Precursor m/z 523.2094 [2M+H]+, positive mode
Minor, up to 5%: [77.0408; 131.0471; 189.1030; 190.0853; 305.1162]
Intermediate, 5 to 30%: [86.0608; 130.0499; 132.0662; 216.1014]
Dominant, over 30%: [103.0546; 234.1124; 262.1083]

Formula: C14H15NO4
Precursor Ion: C28H31N2O8+
Fragments: 262.1083 C14H16NO4+, 234.1124 C13H16NO3+, 216.1014 C13H14NO2+, 132.0662 C5H10NO3+, 130.0499 C5H8NO3+, 103.0546 C8H7+, 86.0608 C4H8NO+
Smiles: O=C(O)C1COCCN1C(=O)C1Cc2ccccc21
Name: 4-{bicyclo[4.2.0]octa-1,3,5-triene-7-carbonyl}morpholine-3-carboxylic acid
Instrument: Bruker timsTOF Pro 2
Collision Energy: stepped 20/40/60 eV
Ccs: 213.6
